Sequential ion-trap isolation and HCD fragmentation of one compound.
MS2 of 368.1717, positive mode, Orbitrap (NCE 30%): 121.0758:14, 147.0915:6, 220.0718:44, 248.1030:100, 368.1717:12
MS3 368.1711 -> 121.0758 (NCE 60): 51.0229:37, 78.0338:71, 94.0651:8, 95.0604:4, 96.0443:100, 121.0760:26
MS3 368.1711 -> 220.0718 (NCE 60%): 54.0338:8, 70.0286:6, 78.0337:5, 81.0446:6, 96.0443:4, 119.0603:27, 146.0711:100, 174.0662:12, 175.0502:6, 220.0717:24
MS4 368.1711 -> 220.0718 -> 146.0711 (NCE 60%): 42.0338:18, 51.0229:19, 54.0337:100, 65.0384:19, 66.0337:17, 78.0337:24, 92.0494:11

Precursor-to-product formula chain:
C19H22N5O3+ -(C12H13N3O3)-> C7H9N2+
C19H22N5O3+ -(C9H12N2)-> C10H10N3O3+ -(C2H2O3)-> C8H8N3+
ADDUCT: [M+H]+
FORMULA: C19H21N5O3
NAME: ETHYL 6-METHYL-4-[4-(PYRIDIN-2-YL)PIPERAZIN-1-YL]FURO[2,3-D]PYRIMIDINE-5-CARBOXYLATE
SMILES: Cc1oc2ncnc(N3CCN(c4ccccn4)CC3)c2c1C(=O)OCC
